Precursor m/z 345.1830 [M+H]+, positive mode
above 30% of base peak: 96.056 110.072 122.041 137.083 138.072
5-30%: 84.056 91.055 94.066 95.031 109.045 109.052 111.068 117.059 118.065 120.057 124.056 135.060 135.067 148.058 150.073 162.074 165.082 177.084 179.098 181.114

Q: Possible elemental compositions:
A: C17H21FN6O (-1.1 ppm), C11H28N4O6S (+8.0 ppm), C12H27F2N4O3P (-9.2 ppm); 51 CHNOPSFCl formulas within 10 ppm
Q: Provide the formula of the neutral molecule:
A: C17H21FN6O
Q: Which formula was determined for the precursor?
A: C17H22FN6O+
Q: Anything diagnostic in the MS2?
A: 109.045 = fluorobenzyl
Q: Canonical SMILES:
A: Cc1nnc2n1CC(C(=O)N1CCN(c3ccccc3F)CC1)NC2
Q: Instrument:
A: Bruker timsTOF Pro 2
Q: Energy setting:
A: 60 eV
Q: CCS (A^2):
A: 185.6
